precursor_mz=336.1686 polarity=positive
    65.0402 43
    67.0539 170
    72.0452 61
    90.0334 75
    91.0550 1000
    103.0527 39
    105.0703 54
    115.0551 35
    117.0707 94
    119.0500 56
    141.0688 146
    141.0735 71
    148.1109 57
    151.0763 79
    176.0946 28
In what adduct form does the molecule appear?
[M+Na]+
Exact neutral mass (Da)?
313.1790
Which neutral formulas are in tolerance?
C18H23N3O2 (+1.1 ppm), C13H24ClN7 (+3.9 ppm), C13H23F4N3O (+5.3 ppm), C13H29FNO4P (-7.8 ppm), C16H22F3N3 (+8.9 ppm); 26 CHNOPSFCl formulas within 10 ppm
So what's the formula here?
C18H23N3O2
Exercise: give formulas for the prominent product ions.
119.0500 C8H7O+, 117.0707 C9H9+, 91.0550 C7H7+, 90.0334 C6H4N+, 72.0452 C3H6NO+
What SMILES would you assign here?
Cc1ccc2c(c1)OC(C)CN2C(=O)c1cc(CC(C)C)n[nH]1
Which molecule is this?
2,7-dimethyl-4-[3-(2-methylpropyl)-1H-pyrazole-5-carbonyl]-3,4-dihydro-2H-1,4-benzoxazine
Instrument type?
Bruker timsTOF Pro 2
CE:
60 eV
Collision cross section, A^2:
190.0
